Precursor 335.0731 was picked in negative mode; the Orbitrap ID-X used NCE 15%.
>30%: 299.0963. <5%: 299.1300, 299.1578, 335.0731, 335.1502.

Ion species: [M+Cl]-. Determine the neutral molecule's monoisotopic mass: 300.1045. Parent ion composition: C15H16ClN4OS-. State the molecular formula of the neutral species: C15H16N4OS. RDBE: 10. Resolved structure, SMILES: c1(CC(C)(O)CNc2ncnc3cnccc23)ccsc1.
